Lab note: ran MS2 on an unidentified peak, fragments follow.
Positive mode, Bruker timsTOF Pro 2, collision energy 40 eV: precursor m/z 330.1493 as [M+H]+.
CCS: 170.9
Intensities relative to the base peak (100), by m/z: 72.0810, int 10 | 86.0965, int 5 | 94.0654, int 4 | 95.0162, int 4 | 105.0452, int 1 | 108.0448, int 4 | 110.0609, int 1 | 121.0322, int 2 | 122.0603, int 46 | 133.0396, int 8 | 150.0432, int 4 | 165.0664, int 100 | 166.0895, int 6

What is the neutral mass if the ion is [M+H]+? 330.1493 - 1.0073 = 329.1420 Da.
Of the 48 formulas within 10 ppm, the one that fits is C14H23N3O4S (+3.3 ppm, RDBE 5).
Major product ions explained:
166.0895 C6H16NO2S+, loss of C8H8N2O2
165.0664 C8H9N2O2+, loss of C6H15NO2S
150.0432 C7H6N2O2+, loss of C7H18NO2S
133.0396 C7H5N2O+, loss of C7H19NO3S
122.0603 C7H8NO+, loss of C7H16N2O3S
95.0162 C2H7O2S+, loss of C12H17N3O2
94.0654 C6H8N+, loss of C8H16N2O4S
86.0965 C5H12N+, loss of C9H12N2O4S
72.0810 C4H10N+, loss of C10H14N2O4S
Observed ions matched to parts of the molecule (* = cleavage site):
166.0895 *N(CC)C(C)CS(C)(=O)=O
165.0664 *C(=O)NCc1ccc(OC)nc1
150.0432 *Oc1ccc(CNC(*)=O)cn1
133.0396 *C(=O)NCc1ccc(*)nc1
Structure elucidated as CCN(C(=O)NCc1ccc(OC)nc1)C(C)CS(C)(=O)=O; its formula is C14H23N3O4S.
